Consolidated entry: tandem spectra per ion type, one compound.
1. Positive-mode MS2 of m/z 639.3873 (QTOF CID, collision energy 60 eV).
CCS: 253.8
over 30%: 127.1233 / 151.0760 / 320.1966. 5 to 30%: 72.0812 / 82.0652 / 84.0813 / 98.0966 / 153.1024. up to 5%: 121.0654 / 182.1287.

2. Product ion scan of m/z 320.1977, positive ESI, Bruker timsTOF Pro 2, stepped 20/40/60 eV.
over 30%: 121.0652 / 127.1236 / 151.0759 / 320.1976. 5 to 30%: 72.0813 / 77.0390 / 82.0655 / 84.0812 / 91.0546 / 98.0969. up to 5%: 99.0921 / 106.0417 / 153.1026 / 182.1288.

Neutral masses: 319.1900 from 639.3873 as [2M+H]+, 319.1904 from 320.1977 as [M+H]+.
Q: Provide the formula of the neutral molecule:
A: C17H25N3O3
Q: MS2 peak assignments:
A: from the [2M+H]+ precursor, 320.1966 C17H26N3O3+; 151.0760 C9H11O2+; 127.1233 C7H15N2+; 84.0813 C5H10N+; 72.0812 C4H10N+
Q: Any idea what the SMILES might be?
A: COc1ccc(CNC(=O)N2CCN3CCC2CC3)c(OC)c1
